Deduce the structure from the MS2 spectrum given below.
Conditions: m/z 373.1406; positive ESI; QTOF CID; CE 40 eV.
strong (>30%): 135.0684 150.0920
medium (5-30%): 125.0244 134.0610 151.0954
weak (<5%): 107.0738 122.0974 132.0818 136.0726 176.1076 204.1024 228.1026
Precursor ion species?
[M+H]+
State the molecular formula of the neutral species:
C19H20N2O6
Which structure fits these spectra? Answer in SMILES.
COc1ccc(C)cc1N1CC(C(=O)NCc2ccc(C(=O)O)o2)CC1=O
